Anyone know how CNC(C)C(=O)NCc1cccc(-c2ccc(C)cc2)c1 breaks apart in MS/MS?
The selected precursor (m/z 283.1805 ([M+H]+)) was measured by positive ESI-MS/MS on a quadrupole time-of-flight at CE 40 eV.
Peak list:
165.0703 328 C13H9+
166.0782 564 C13H10+
178.0772 20 C14H10+
179.0850 39 C14H11+
181.1017 999 C14H13+
Ion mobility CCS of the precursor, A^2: 183.1
